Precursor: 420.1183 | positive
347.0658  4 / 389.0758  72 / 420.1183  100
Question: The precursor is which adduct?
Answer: [M+H]+
Question: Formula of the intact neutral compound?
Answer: C20H19F2N3O3S
Question: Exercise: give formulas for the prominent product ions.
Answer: 389.0758 C19H15F2N2O3S+, 347.0658 C17H13F2N2O2S+
Question: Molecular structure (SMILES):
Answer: CNC(=O)CSc1ncc(-c2ccc(OC)cc2)n1-c1ccc(OC(F)F)cc1
Question: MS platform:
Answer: Orbitrap ID-X
Question: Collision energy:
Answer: 20% (normalized)
